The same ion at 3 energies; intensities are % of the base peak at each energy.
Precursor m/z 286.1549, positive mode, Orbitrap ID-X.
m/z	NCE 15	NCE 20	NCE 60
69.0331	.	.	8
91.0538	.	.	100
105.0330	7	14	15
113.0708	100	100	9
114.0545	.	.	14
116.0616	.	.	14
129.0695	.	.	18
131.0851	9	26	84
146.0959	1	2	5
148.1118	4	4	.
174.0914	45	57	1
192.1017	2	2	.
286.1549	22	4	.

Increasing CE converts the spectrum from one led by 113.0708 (C5H9N2O+) to one led by 91.0538 (C7H7+).
Q: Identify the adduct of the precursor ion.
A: [M+H]+
Q: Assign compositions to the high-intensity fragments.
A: 174.0914 C11H12NO+; 131.0851 C10H11+; 129.0695 C10H9+; 116.0616 C9H8+; 113.0708 C5H9N2O+; 91.0538 C7H7+
Q: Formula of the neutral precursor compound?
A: C16H19N3O2
Q: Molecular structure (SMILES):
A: Cc1cc(CNC(=O)N2CCCC2c2ccccc2)no1
Q: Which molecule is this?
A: N-[(5-methyl-1,2-oxazol-3-yl)methyl]-2-phenylpyrrolidine-1-carboxamide
